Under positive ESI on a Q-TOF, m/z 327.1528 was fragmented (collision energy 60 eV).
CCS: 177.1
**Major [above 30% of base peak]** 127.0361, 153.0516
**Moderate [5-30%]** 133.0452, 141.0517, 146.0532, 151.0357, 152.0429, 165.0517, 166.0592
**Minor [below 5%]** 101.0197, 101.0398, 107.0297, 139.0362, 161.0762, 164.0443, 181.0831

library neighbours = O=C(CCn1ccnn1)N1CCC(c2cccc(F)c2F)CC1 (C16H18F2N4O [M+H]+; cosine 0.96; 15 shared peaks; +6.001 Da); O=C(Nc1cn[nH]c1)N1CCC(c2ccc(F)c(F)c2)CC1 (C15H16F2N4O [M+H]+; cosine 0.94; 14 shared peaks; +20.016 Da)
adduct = [M+H]+
formula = C16H20F2N2O3
fragments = 166.0592 C10H8F2+, 165.0517 C10H7F2+, 153.0516 C9H7F2+, 152.0429 C9H6F2+, 151.0357 C9H5F2+, 141.0517 C8H7F2+, 133.0452 C9H6F+, 127.0361 C7H5F2+
smiles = CC(CNC(=O)N1CCC(c2cccc(F)c2F)CC1)C(=O)O
